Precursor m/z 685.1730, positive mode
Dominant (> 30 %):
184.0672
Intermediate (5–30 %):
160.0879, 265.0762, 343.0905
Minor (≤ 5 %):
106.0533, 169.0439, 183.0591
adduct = [2M+H]+
formula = C13H18N4O3S2
name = N-(4-{[dimethyl(oxo)-lambda6-sulfanylidene]amino}phenyl)-1,2-dimethyl-1H-imidazole-4-sulfonamide
smiles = S(=O)(=O)(Nc1ccc(N=S(C)(C)=O)cc1)c1cn(C)c(C)n1
instrument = Bruker timsTOF Pro 2
collision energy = 40 eV
ccs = 247.6
